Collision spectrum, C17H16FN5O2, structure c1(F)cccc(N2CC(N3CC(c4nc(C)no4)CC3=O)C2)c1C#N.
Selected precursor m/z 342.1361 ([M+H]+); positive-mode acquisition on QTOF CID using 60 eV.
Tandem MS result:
strong (>30%): 128.0500 [C9H6N+] 147.0360 [C8H4FN2+] 148.0565 [C9H7FN+] 149.0516 [C8H6FN2+] 160.0437 [C9H5FN2+] 175.0670 [C10H8FN2+]
medium (5-30%): 95.0295 [C6H4F+] 100.0183 [C7H2N+] 101.0388 102.0343 [C7H4N+] 120.0252 [C7H3FN+] 121.0454 [C8H6F+] 122.0405 [C7H5FN+] 127.0296 [C8H3N2+] 133.0329 [C8H4FN+] 155.0354 155.0608 [C10H7N2+] 158.0405 [C10H5FN+] 173.0514 [C10H6FN2+] 174.0590 [C10H7FN2+]
CCS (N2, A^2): 179.9
